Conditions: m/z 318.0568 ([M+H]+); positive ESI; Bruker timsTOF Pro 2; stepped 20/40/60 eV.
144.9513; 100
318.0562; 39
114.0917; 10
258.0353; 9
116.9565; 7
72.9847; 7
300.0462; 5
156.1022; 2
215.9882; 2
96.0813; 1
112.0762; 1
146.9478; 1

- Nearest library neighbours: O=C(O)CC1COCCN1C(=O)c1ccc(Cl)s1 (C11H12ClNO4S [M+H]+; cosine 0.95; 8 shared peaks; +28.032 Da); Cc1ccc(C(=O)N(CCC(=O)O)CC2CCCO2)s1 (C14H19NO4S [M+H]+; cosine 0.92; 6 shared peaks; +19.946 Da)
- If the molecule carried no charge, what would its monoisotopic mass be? 317.0489
- Possible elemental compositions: C8H13F2N3O6S (+0.7 ppm), C13H16ClNO4S (+2.1 ppm), C11H18ClF2NOS2 (+2.8 ppm), C11H19Cl2FNO2P (-6.1 ppm), C9H14F2NO7P (+6.1 ppm); 72 CHNOPSFCl formulas within 10 ppm
- Candidate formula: C13H16ClNO4S
- Fragment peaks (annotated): 300.0462 C13H15ClNO3S+; 258.0353 C11H13ClNO2S+; 144.9513 C5H2ClOS+; 116.9565 C4H2ClS+; 114.0917 C6H12NO+
- Annotated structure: O=C(O)CCN(CC1CCCO1)C(=O)c1ccc(Cl)s1
